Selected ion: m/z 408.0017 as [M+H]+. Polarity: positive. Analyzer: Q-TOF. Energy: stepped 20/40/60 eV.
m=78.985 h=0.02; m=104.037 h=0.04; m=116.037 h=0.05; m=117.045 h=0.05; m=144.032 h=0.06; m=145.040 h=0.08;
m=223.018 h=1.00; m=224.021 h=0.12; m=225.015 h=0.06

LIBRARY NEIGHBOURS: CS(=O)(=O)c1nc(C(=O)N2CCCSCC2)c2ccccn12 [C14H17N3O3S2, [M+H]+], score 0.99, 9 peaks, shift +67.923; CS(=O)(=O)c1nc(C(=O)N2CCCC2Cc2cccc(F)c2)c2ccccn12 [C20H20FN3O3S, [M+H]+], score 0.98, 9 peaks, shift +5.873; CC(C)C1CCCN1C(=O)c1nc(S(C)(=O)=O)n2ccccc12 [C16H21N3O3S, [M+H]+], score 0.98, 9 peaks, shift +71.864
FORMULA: C16H14BrN3O3S
FRAGMENTS: 223.018 C9H7N2O3S+, 145.040 C8H5N2O+, 144.032 C8H4N2O+, 117.045 C7H5N2+, 116.037 C7H4N2+
SMILES: Cc1cc(NC(=O)c2nc(S(C)(=O)=O)n3ccccc23)ccc1Br
